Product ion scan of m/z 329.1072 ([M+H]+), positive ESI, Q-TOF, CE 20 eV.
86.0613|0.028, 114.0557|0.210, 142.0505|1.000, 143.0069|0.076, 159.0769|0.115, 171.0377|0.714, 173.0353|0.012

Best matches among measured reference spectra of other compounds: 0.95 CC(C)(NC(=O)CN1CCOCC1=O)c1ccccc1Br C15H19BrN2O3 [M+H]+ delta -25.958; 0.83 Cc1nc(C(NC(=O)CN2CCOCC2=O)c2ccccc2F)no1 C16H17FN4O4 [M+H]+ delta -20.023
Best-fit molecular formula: C15H18ClFN2O3
Predicted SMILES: CC(C)(NC(=O)CN1CCOCC1=O)c1cccc(Cl)c1F
